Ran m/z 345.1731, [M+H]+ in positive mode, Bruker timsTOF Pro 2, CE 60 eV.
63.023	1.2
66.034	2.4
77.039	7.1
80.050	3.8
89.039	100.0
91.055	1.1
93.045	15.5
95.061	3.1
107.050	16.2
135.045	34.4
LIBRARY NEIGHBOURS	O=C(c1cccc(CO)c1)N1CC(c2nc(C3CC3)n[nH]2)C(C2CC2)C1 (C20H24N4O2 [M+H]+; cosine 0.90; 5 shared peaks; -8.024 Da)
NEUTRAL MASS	344.1649
CANDIDATE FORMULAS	C18H21FN4O2 (+2.8 ppm), C18H30ClO2P (-4.0 ppm), C18H29FOS2 (+4.2 ppm), C10H26ClFN8S (-4.5 ppm); 53 CHNOPSFCl formulas within 10 ppm
FORMULA	C18H21FN4O2
SMILES	O=C(NCC1CC(F)CN1Cc1cncnc1)c1cccc(CO)c1
